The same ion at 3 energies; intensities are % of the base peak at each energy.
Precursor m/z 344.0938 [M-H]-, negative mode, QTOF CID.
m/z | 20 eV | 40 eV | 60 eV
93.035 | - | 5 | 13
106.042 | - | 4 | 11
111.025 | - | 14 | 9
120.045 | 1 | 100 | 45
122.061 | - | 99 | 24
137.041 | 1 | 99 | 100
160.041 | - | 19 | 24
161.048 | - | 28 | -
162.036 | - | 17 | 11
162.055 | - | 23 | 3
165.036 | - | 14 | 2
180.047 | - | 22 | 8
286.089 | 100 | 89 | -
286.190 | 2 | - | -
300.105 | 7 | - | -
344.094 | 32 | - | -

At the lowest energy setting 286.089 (C16H13FNO3-) is the base peak; at the highest, 137.041 (C8H6FO-) is.
Fragment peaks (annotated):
286.089 C16H13FNO3-; 180.047 C9H7FNO2-; 165.036 C9H6FO2-; 162.055 C9H8NO2-; 162.036 C9H5FNO-; 160.041 C9H6NO2-; 137.041 C8H6FO-; 122.061 C7H8NO-
What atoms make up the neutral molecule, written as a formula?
C18H16FNO5
Structure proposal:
O=C(O)COc1cccc(CNC(=O)C2Cc3cccc(F)c3O2)c1
